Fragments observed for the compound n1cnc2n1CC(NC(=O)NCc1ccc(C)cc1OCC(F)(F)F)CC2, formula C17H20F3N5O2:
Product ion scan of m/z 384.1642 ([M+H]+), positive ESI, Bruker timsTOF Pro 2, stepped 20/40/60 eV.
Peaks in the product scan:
384.165 100 C17H21F3N5O2+
203.069 96 C10H10F3O+
165.078 20
122.072 7
105.071 45
79.055 7
